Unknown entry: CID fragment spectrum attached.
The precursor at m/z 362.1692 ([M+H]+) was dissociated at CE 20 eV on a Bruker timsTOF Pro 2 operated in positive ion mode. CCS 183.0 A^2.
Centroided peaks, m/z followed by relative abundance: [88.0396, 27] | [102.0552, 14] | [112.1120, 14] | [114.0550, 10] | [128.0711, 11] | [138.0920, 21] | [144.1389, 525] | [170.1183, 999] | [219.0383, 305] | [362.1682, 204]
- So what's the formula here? C16H22F3N3O3
- Compound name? 4-(methoxymethyl)-4-methyl-N-[2-oxo-1-(2,2,2-trifluoroethyl)-1,2-dihydropyridin-3-yl]piperidine-1-carboxamide
- Top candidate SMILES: COCC1(C)CCN(C(=O)Nc2cccn(CC(F)(F)F)c2=O)CC1
